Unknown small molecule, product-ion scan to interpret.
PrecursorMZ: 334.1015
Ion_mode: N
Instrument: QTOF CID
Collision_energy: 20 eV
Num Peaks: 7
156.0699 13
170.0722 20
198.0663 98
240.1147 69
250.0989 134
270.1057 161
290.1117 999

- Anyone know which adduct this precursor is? [M-H]-
- Neutral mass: 335.1081
- Which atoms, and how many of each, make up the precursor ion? C16H14F2N3O3-
- Write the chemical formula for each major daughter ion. 290.1117 C15H14F2N3O-, 250.0989 C15H12N3O-, 240.1147 C14H14N3O-, 198.0663 C11H8N3O-
- Any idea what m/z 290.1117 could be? C15H14F2N3O-
- What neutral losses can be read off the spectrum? CO2 (carbon dioxide) to 290.1117
- Provide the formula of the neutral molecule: C16H15F2N3O3
- Sum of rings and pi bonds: 10
- What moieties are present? carboxylic acid, amide, benzene ring, pyrazole
- Structure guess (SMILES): CC1C(C(=O)NCc2cccc(-n3ccc(C(=O)O)n3)c2)C1(F)F
- Known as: rac-1-[3-({[(1R,3S)-2,2-difluoro-3-methylcyclopropyl]formamido}methyl)phenyl]-1H-pyrazole-3-carboxylic acid
